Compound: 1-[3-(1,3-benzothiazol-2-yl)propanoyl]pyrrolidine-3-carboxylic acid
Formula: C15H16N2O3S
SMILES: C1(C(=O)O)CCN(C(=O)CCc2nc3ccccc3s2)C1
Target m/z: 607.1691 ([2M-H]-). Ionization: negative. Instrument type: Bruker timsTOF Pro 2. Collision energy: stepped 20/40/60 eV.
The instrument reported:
114.055[37%];134.007[4%];205.042[9%];303.081[100%]
